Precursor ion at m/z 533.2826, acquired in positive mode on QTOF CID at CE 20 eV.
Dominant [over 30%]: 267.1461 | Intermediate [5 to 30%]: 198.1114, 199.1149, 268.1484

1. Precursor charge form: [2M+H]+
2. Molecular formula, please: C12H18N4O3
3. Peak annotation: 267.1461 C12H19N4O3+, 198.1114 C10H16NO3+
4. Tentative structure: O=C(O)C1CCCCN1C(=O)CCCn1cncn1
